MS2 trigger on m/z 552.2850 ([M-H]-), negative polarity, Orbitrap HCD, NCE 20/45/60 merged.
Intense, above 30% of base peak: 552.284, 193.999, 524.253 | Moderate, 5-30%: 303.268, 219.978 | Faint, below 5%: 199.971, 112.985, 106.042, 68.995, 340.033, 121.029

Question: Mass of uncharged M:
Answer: 553.2934
Question: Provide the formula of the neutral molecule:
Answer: C31H43ClF3NO2
Question: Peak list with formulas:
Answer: 524.253 C29H38ClF3NO2-, 303.268 C21H35O-, 219.978 C8H2ClF3NO-, 199.971 C8HClF2NO-, 193.999 C7H4ClF3N-
Question: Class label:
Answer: Benzene and substituted derivatives / Anilides
Question: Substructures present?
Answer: amide, benzene ring, trifluoromethyl, aryl chloride, long alkyl chain
Question: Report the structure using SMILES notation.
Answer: CCCCCCCCCCCCCCCc1cccc(OCC)c1C(=O)Nc1ccc(Cl)c(C(F)(F)F)c1
Question: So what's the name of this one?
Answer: CTPB
